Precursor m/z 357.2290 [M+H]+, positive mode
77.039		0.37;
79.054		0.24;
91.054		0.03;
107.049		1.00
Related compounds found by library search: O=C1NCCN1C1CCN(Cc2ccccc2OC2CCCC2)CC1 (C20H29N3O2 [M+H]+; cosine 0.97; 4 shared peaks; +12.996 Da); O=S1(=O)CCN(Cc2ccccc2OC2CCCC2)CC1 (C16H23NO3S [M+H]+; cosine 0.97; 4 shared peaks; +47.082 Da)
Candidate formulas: C20H28N4O2 (+1.4 ppm), C19H33ClN2O2 (-3.7 ppm), C15H29ClN8 (+3.8 ppm), C15H28F4N4O (+5.1 ppm); 36 CHNOPSFCl formulas within 10 ppm
Proposed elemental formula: C20H28N4O2
MS2 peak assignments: 107.049 C7H7O+, 91.054 C7H7+, 79.054 C6H7+, 77.039 C6H5+
Compute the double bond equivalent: 9
What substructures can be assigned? methoxy; tertiary amine; benzene ring; pyrrolidine
Predicted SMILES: COC1CN(Cc2ccccc2OC2CCCC2)CC1c1cn(C)nn1
Name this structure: 4-[(3S,4S)-1-{[2-(cyclopentyloxy)phenyl]methyl}-4-methoxypyrrolidin-3-yl]-1-methyl-1H-1,2,3-triazole
Which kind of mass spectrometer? Bruker timsTOF Pro 2
Which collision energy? 60 eV
CCS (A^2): 185.5
